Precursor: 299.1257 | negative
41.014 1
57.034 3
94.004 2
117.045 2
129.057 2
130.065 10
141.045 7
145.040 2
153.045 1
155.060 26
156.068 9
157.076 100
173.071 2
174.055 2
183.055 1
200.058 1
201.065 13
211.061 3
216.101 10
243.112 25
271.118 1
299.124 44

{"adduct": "[M-H]-", "neutral_mass": "300.1335", "candidate_formulas": "C14H16N6O2 (-1.7 ppm), C12H26FO3PS (+1.8 ppm), C8H22Cl2N8 (-4.9 ppm); 17 CHNOPSFCl formulas within 5 ppm", "formula": "C14H16N6O2", "name": "isopropyl 5-methyl-7-(3-pyridinyl)-4,7-dihydrotetraazolo[1,5-a]pyrimidine-6-carboxylate", "smiles": "CC1=C(C(=O)OC(C)C)C(c2cccnc2)n2nnnc2N1", "instrument": "Orbitrap ID-X", "collision_energy": "merged NCE 20/30/60"}
